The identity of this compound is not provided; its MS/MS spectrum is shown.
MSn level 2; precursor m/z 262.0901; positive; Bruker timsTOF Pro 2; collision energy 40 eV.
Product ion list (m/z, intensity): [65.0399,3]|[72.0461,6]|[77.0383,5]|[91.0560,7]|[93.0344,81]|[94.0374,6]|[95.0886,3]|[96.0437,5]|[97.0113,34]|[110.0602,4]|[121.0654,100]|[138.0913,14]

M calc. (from [M+H-H2O]+): 262.0901 + 17.0033 = 279.0934 Da
Taking C14H17NO3S from the 24 candidates at 10 ppm (+1.7 ppm error, RDBE 7).
Fragment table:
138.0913 C8H12NO+, loss of C6H4OS
121.0654 C8H9O+, loss of C6H7NOS
97.0113 C5H5S+, loss of C9H11NO2
93.0344 C6H5O+, loss of C8H11NOS
72.0461 C3H6NO+, loss of C11H10OS
For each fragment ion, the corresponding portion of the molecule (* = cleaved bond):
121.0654 *C(=O)C1C2CCC(C2)C1*
97.0113 *Cc1ccsc1
Compound: O=C(Cc1ccsc1)NC1C2CCC(C2)C1C(=O)O; Formula: C14H17NO3S
